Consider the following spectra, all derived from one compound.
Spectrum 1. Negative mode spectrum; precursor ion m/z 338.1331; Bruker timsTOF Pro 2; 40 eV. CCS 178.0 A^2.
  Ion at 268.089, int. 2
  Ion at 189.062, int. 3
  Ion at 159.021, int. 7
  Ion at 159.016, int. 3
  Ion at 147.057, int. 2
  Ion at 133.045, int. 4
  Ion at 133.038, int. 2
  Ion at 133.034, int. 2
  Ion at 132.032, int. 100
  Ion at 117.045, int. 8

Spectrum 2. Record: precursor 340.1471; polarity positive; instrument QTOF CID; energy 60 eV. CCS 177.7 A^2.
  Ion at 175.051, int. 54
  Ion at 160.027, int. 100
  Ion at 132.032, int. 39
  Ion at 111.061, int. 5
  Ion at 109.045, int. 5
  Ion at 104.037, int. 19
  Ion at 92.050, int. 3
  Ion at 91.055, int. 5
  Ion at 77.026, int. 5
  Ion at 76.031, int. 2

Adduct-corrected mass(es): 339.1404 from 338.1331 as [M-H]-, 339.1398 from 340.1471 as [M+H]+.
1. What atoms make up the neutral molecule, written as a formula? C16H19F2N3O3
2. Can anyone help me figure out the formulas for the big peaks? from the [M+H]+ precursor, 175.051 C9H7N2O2+, 160.027 C8H4N2O2+, 132.032 C7H4N2O+, 109.045 C7H6F+, 104.037 C6H4N2+
3. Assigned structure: O=C(NCC1(O)CCC(F)(F)CC1)c1cnn2cccc(OC)c12
4. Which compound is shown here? N-[(4,4-difluoro-1-hydroxycyclohexyl)methyl]-4-methoxypyrazolo[1,5-a]pyridine-3-carboxamide
